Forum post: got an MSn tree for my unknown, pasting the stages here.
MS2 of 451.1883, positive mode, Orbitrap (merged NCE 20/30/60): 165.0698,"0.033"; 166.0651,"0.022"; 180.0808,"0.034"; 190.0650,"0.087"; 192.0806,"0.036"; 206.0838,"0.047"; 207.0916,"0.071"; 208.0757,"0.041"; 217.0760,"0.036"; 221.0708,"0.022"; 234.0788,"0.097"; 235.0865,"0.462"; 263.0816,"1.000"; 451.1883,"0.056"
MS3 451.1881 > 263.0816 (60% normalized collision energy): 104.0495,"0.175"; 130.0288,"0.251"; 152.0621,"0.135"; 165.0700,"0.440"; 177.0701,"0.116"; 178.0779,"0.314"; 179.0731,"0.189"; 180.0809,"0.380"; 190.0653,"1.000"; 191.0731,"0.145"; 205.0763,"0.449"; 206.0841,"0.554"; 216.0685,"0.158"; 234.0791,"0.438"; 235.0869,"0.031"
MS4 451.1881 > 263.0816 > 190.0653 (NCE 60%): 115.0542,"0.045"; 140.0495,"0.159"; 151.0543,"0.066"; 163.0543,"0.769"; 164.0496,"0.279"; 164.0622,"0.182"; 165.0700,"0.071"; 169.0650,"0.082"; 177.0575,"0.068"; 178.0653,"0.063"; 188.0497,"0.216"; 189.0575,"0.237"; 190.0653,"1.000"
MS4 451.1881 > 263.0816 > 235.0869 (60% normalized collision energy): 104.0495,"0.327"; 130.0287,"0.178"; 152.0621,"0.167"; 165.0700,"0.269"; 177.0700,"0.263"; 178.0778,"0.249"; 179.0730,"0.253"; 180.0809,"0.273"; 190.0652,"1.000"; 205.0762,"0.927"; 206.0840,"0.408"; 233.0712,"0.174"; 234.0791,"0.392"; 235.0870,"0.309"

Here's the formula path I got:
C26H23N6O2+ -(C10H12N4)-> C16H11N2O2+ -(CO)-> C15H11N2O+
In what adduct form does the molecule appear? [M+H]+
Molecular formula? C26H22N6O2
Identify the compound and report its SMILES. N#Cc1cccnc1N1CCN(C(=O)c2cccc(Cc3n[nH]c(=O)c4ccccc34)c2)CC1
